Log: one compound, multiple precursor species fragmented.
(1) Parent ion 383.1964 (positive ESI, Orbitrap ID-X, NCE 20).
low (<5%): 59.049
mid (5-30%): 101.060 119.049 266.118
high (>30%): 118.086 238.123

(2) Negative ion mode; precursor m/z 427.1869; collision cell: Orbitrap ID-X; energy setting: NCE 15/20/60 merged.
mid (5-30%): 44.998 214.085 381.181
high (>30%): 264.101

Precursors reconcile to 382.1891 from 383.1964 as [M+H]+, 382.1887 from 427.1869 as [M+HCOO]-.
Formula	C22H26N2O4
Fragments	from the [M+H]+ precursor, 266.118 C17H16NO2+; 238.123 C16H16NO+; 119.049 C8H7O+; 118.086 C5H12NO2+; 101.060 C5H9O2+
Smiles	COC(=O)CCCNC(=O)C(Cc1ccccc1)NC(=O)c1ccc(C)cc1
